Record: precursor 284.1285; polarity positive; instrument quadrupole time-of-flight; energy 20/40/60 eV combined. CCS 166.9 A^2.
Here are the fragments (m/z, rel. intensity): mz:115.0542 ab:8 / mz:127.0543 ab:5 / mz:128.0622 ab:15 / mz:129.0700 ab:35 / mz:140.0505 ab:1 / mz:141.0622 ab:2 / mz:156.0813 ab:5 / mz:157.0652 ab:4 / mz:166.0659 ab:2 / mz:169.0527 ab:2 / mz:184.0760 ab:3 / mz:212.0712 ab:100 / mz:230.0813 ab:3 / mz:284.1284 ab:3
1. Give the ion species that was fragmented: [M+H]+
2. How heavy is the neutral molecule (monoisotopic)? 283.1208
3. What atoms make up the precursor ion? C17H18NO3+
4. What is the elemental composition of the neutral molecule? C17H17NO3
5. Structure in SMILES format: C(C=C)COC(=O)c1cc(-c2ccccc2)c(C)[nH]c1=O
6. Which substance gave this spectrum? but-3-en-1-yl 6-methyl-2-oxo-5-phenyl-1,2-dihydropyridine-3-carboxylate
